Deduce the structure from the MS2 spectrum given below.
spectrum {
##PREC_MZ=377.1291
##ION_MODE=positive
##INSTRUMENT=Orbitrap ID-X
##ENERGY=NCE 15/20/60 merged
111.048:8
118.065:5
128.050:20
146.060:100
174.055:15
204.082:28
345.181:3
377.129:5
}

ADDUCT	[M+H]+
NEUTRAL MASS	376.1223
FRAGMENTS	204.082 C12H11FNO+; 174.055 C10H8NO2+; 146.060 C9H8NO+; 128.050 C9H6N+; 111.048 C6H6FN+
FORMULA	C22H17FN2O3
RDBE	15
GROUPS	amide, lactam, benzene ring, aryl fluoride
SMILES	O=C1CC(C(=O)Nc2c(F)cccc2Oc2ccccc2)c2ccccc2N1
